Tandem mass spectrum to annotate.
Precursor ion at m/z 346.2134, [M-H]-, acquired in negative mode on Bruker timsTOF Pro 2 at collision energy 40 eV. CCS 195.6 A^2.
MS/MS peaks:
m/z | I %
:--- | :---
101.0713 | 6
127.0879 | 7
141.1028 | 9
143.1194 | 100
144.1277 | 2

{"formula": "C19H29N3O3", "smiles": "COc1cccc(C2CC(NC(=O)N(CCNC(C)=O)C(C)C)C2)c1", "name": "N-{2-[(propan-2-yl)({[(1r,3r)-3-(3-methoxyphenyl)cyclobutyl]carbamoyl})amino]ethyl}acetamide"}
